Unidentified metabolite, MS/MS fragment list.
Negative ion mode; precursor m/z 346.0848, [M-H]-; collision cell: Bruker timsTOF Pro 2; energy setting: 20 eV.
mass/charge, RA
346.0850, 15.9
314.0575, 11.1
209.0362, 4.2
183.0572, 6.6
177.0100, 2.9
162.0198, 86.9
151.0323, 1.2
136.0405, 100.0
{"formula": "C16H14FN3O5", "rdbe": "11", "smiles": "COC(=O)Nc1cc(NC(=O)Cc2ccc([N+](=O)[O-])cc2)ccc1F"}
